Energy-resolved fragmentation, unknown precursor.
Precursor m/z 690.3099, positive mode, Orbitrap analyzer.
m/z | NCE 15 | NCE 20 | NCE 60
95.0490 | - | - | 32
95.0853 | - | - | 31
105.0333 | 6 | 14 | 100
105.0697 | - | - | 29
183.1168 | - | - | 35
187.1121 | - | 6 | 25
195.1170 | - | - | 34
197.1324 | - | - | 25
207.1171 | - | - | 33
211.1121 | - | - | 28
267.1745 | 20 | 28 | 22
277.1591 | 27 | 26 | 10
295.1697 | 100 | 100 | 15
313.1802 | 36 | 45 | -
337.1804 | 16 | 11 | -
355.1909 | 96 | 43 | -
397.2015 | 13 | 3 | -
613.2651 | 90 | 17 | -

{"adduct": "[M+NH4]+", "formula": "C35H44O13", "smiles": "CC(=O)OC1C2(O)CC(C)C(OC(=O)c3ccccc3)C2C(OC(=O)CO)C2(OC(C)=O)CC3C(=O)C(C)(C)CC3C1(C)C2OC(C)=O", "main_family": "Euphorbiaceae"}
